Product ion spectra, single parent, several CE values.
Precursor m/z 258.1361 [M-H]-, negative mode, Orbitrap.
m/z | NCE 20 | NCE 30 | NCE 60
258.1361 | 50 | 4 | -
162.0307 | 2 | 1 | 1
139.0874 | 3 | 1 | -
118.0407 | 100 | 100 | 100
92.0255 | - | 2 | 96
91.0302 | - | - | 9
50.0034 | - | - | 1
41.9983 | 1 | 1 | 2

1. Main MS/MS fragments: 118.0407 C6H4N3-
2. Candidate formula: C13H17N5O
3. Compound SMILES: CC1NCCCC1NC(=O)c1cnc2nccn2c1
